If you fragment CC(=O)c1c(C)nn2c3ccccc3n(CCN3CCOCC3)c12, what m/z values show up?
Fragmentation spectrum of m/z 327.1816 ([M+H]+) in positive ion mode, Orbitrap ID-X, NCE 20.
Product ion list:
327.1813:1.00 = C18H23N4O2+ / 240.1129:0.38 = C14H14N3O+ / 285.1709:0.10 = C16H21N4O+ / 114.0912:0.07 = C6H12NO+ / 283.1554:0.02 = C16H19N4O+
